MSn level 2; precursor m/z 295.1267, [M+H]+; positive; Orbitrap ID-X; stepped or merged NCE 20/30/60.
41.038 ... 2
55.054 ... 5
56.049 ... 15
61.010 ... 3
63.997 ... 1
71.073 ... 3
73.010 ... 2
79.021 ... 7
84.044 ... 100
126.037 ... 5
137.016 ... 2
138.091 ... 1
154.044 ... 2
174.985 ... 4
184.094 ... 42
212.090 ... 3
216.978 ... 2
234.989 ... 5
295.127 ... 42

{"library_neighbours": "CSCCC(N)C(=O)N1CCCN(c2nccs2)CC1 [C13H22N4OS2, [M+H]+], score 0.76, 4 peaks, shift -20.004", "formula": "C12H17F3N2O3", "fragments": "184.094 C7H13F3NO+; 84.044 C4H6NO+; 56.049 C3H6N+", "smiles": "C(=O)(C1CCC(=O)N1)N1CC(C(F)(F)F)OC(C)(C)C1"}
